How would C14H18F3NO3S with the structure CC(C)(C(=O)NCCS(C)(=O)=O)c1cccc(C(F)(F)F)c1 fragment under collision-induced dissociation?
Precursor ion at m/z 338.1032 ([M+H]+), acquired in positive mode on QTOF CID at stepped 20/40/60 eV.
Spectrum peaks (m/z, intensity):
109.045   8 [C7H6F+], 124.043   27 [C3H10NO2S+], 159.042   91, 187.073   100 [C10H10F3+], 338.103   10 [C14H19F3NO3S+]
Collision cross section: 171.7
